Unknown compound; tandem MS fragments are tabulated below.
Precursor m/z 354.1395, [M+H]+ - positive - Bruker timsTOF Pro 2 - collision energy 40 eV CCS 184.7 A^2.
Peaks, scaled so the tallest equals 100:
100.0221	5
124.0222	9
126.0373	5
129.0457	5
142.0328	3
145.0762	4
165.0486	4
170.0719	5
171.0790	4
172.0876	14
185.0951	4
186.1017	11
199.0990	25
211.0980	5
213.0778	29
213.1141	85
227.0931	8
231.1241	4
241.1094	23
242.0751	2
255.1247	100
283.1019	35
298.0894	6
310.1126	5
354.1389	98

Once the [M+H]+ adduct is accounted for, M = 354.1395 - 1.0073 = 353.1322 Da.
66 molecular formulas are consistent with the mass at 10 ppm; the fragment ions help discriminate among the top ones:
C18H19N5OS +3.4 ppm, 100%
C17H21ClFN3O2 +4.5 ppm, 93%
C16H21FN3O3P +5.0 ppm, 92%
C10H23N7O3S2 +5.2 ppm, 91%
Flag: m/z 124.0222 has no C17H21ClFN3O2-derived formula; C18H19N5OS gives C6H6NS+.
Fragments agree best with C18H19N5OS, which has 12 rings plus double bonds and a +3.4 ppm error.
Diagnostic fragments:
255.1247 C14H15N4O+, loss of C4H5NS
241.1094 C13H13N4O+, loss of C5H7NS
213.1141 C12H13N4+, loss of C6H7NOS
213.0778 C11H9N4O+, loss of C7H11NS
199.0990 C11H11N4+, loss of C7H9NOS
172.0876 C10H10N3+, loss of C8H10N2OS
124.0222 C6H6NS+, loss of C12H14N4O
Possible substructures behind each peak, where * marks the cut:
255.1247 *C1CN(c2cc(-c3ccncc3)nc(C)n2)CCO1
172.0876 *c1cc(-c2ccncc2)nc(C)n1
124.0222 *CC(*)c1nc(C)cs1
This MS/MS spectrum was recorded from Cc1csc(C2CN(c3cc(-c4ccncc4)nc(C)n3)CCO2)n1, which has the formula C18H19N5OS.
